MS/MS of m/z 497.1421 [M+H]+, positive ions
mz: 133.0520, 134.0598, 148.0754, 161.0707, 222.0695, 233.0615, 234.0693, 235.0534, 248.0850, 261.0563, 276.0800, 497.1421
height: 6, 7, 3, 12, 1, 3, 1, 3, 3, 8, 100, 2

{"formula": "C23H24N6O3S2", "smiles": "COc1ccc(-c2nnc(SCC(=O)CSc3nnc(-c4ccc(OC)cc4)n3C)n2C)cc1", "instrument": "Orbitrap ID-X", "collision_energy": "merged NCE 20/30/60"}
